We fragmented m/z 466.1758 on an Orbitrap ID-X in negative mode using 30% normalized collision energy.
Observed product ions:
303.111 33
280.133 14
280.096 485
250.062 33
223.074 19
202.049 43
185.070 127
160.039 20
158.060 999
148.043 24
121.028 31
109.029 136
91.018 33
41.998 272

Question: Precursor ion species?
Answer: [M-H]-
Question: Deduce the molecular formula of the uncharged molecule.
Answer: C28H25N3O4
Question: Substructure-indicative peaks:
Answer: 41.998 = cyanate
Question: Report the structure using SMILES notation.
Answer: CN1C(=O)c2ccccc2C(C(=O)NCCc2c[nH]c3ccccc23)C1c1ccc2c(c1)OCO2
